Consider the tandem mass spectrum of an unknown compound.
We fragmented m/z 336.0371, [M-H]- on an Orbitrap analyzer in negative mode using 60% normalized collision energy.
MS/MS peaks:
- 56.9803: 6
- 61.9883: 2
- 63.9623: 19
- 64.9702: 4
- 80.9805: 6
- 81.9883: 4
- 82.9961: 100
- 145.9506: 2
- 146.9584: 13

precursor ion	C15H14NO4S2-
formula	C15H15NO4S2
smiles	O=C(O)c1cc(S(=O)(=O)N(Cc2ccccc2)C2CC2)cs1
